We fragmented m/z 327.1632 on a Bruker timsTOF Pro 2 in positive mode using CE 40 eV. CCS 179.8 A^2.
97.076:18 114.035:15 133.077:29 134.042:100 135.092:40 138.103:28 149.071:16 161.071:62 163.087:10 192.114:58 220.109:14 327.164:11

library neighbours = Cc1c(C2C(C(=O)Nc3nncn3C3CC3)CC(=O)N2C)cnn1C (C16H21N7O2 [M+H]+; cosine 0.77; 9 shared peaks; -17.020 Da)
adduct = [M+H]+
neutral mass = 326.1554
candidate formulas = C15H20F2N4O2 (+1.5 ppm), C12H27ClN4O2S (+4.9 ppm), C11H27N4O3PS (+5.4 ppm); 40 CHNOPSFCl formulas within 10 ppm
formula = C15H20F2N4O2
precursor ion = C15H21F2N4O2+
fragments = 192.114 C10H14N3O+, 161.071 C9H9N2O+, 134.042 C5H6F2NO+
smiles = Cc1c(C2C(C(=O)N3CCC(F)(F)C3)CC(=O)N2C)cnn1C
